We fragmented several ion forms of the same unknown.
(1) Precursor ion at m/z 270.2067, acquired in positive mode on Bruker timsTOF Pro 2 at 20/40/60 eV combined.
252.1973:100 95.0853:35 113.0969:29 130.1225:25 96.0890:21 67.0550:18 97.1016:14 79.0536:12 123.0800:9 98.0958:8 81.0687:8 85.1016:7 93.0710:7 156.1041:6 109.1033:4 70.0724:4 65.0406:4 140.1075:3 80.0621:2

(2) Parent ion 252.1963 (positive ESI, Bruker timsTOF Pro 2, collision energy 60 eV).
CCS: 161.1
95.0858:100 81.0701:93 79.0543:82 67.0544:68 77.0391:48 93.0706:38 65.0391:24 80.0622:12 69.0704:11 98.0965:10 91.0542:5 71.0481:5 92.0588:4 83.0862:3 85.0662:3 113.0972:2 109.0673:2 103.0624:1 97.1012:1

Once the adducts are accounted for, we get 269.1994 from 270.2067 as [M+H]+; 269.1996 from 252.1963 as [M+H-H2O]+.
What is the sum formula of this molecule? C15H27NO3. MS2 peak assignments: from the [M+H-H2O]+ precursor, 95.0858 C7H11+; 81.0701 C6H9+; 79.0543 C6H7+; 77.0391 C6H5+; 67.0544 C5H7+. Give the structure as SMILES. CC(NC(=O)CC1(O)CCCCC1)C1CCOCC1. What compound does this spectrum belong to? 2-(1-hydroxycyclohexyl)-N-[1-(oxan-4-yl)ethyl]acetamide.
